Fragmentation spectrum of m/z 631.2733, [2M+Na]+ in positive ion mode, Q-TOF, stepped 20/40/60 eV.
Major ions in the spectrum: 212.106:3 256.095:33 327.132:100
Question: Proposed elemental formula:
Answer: C16H20N2O4
Question: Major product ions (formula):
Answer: 327.132 C16H20N2NaO4+
Question: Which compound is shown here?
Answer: 2-{1-[1-(3,4-dimethylphenyl)-2-oxopyrrolidin-3-yl]-N-methylformamido}acetic acid
Question: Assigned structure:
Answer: Cc1ccc(N2CCC(C(=O)N(C)CC(=O)O)C2=O)cc1C
